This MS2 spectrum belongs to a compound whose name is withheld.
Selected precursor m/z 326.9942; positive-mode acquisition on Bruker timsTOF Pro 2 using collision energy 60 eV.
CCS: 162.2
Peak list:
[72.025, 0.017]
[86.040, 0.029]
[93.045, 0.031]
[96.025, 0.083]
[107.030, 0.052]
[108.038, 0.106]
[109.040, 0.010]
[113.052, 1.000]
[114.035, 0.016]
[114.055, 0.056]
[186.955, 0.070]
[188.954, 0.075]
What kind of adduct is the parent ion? [M+H]+
Anyone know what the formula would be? C13H9BrF2N2O
Structure, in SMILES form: O=C(Cc1cc(F)ccc1Br)Nc1ccncc1F
